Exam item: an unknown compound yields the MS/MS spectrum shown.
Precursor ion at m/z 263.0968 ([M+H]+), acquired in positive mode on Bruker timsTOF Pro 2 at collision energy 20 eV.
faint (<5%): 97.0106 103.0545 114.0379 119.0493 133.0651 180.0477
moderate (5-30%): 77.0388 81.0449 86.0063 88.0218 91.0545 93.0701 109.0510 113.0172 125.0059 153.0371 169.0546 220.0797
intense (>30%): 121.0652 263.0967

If [M+H]+ is correct, the neutral compound is 263.0968 - 1.0073 = 262.0895 Da.
With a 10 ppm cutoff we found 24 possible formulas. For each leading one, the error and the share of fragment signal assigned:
C9H15FN4O2S -1.7 ppm, 100%
C12H14N4OS +2.6 ppm, 100%
C10H19N2O2PS -3.7 ppm, 94%
C11H19ClN2OS -4.3 ppm, 90%
C9H12F2N4O3 +6.8 ppm, 78%
Fragment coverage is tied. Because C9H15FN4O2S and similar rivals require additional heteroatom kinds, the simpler C12H14N4OS is chosen (+2.6 ppm; RDBE 8).
Fragment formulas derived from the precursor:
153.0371 C8H9OS+, loss of C4H6N4
121.0652 C8H9O+, loss of C4H6N4S
109.0510 C4H5N4+, loss of C8H10OS
93.0701 C7H9+, loss of C5H6N4OS
77.0388 C6H5+, loss of C6H10N4OS; phenyl
Possible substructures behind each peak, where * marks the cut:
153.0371 *SCCOc1ccccc1
121.0652 *CCOc1ccccc1
109.0510 *c1nnnn1C1CC1
77.0388 *c1ccccc1
Answer: C12H14N4OS, c1ccc(OCCSc2nnnn2C2CC2)cc1
